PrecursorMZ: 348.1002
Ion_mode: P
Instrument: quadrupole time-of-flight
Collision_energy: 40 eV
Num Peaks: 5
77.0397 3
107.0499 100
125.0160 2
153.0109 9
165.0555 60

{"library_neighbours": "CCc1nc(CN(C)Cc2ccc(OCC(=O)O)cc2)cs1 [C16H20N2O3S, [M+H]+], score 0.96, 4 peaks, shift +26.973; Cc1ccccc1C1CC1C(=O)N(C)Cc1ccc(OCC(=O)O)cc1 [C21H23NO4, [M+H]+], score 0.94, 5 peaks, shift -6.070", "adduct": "[M+H]+", "formula": "C18H18ClNO4", "smiles": "O(CC(=O)O)c1ccc(CN(C)C(=O)c2ccc(C)c(Cl)c2)cc1"}
